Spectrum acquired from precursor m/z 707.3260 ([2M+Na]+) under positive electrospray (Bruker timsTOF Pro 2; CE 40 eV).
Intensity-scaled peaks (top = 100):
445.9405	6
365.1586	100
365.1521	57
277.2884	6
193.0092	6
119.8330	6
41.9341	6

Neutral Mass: 342.1692
Formula: C18H22N4O3
Fragments: 365.1586 C18H22N4NaO3+
